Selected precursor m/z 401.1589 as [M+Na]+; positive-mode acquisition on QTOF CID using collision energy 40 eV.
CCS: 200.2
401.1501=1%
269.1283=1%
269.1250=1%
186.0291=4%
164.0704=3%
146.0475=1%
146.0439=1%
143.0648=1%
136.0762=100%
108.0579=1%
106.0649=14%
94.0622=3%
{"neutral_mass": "378.1692", "candidate_formulas": "C21H22N4O3 (+1.3 ppm), C13H26N6O5S (+3.0 ppm), C17H26F3N2O2P (+3.4 ppm), C14H27FN6OS2 (+6.6 ppm); 87 CHNOPSFCl formulas within 10 ppm", "formula": "C21H22N4O3", "smiles": "COc1cccc(NC(=O)CN(Cc2nc(C3CC3)no2)c2ccccc2)c1"}
